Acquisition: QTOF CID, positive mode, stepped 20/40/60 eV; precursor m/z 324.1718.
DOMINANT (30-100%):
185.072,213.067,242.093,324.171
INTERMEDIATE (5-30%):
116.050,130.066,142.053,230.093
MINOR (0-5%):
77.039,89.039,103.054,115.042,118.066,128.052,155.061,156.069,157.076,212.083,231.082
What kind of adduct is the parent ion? [M+H]+. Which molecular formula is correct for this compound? C19H21N3O2. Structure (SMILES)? Cc1cc(=O)c(C(=O)N2CC3C(C2)C3(C)C)nn1-c1ccccc1.
